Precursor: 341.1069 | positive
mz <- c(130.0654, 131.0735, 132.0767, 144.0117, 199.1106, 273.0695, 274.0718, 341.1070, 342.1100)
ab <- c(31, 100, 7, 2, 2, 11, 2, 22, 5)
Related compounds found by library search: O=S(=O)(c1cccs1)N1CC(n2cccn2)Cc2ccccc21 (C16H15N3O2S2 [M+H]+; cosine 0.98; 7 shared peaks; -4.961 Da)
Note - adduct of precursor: [M+H]+
Computed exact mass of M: 340.0994
Candidate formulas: C17H16N4O2S (+0.7 ppm), C12H16F4N4OS (+4.5 ppm), C15H15F3N4S (+7.9 ppm); 89 CHNOPSFCl formulas within 10 ppm
Formula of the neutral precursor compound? C17H16N4O2S
Predicted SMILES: O=S(=O)(c1cccnc1)N1CC(n2cccn2)Cc2ccccc21
Instrument: Bruker timsTOF Pro 2
CE: 20 eV
CCS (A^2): 172.1
